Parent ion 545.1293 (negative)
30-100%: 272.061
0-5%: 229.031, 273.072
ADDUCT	[2M-H]-
NEUTRAL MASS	273.0684
FORMULA	C12H11N5OS
PRECURSOR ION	C24H21N10O2S2-
SMILES	Cc1csc2[nH]c(C=Cc3cnnn3C)nc(=O)c12
INSTRUMENT	Bruker timsTOF Pro 2
COLLISION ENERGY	40 eV
CCS	236.4
